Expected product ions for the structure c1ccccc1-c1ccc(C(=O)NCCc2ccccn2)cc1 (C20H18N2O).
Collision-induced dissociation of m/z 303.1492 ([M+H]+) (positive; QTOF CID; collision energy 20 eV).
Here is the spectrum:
m/z,int,ion
106.0655,999,C7H8N+
181.0656,965,C13H9O+
198.0923,57,C13H12NO+
285.1380,22,C20H17N2+
303.1500,922,C20H19N2O+
